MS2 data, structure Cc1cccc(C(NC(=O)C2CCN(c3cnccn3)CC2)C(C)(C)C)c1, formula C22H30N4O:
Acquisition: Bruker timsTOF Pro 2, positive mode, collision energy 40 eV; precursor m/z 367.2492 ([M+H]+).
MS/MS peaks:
# m/z;norm. int.
81.0452;3
82.0654;2
91.0547;3
105.0704;100
108.0566;17
117.0704;2
119.0862;85
122.0721;6
134.0722;3
161.1333;14
162.1038;37
163.1109;37
190.0986;36
207.1248;15
310.1794;2
367.2500;13
CCS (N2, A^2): 185.1
